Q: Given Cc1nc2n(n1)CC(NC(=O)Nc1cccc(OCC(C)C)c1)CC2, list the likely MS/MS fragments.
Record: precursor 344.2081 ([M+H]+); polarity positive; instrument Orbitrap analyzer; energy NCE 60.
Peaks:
mid [5-30%]: [57.070 [C4H9+] 68.049 [C4H6N+] 69.044 [C3H5N2+] 95.060 [C5H7N2+] 96.044 [C5H6NO+] 97.063 [C4H7N3+] 110.060 [C6H8NO+] 110.071 [C5H8N3+] 137.034 137.107]
high [above 30% of base peak]: [136.087 [C7H10N3+] 179.093 [C8H11N4O+]]
